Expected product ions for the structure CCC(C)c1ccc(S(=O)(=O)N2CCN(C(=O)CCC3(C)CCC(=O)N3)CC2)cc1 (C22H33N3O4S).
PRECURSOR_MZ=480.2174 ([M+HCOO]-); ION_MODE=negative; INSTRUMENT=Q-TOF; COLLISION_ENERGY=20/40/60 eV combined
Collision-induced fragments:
198.064 4
281.131 69
281.136 14
428.135 3
434.206 31
434.213 100 C22H32N3O4S-
